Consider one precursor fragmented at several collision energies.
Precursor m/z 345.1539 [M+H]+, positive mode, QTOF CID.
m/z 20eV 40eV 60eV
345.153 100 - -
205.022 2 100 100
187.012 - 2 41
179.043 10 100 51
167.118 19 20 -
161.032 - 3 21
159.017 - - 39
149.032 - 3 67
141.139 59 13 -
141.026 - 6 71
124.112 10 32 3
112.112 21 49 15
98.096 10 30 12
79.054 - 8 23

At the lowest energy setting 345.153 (C15H20F3N4O2+) is the base peak; at the highest, 205.022 (C7H4F3N2O2+) is.
FRAGMENTS	205.022 C7H4F3N2O2+, 187.012 C7H2F3N2O+, 179.043 C6H6F3N2O+, 167.118 C9H15N2O+, 161.032 C6H4F3N2+, 159.017 C6H2F3N2+, 149.032 C5H4F3N2+, 141.139 C8H17N2+
FORMULA	C15H19F3N4O2
SMILES	CN1CCC2(CC1)CCN2C(=O)Nc1cc(C(F)(F)F)c[nH]c1=O
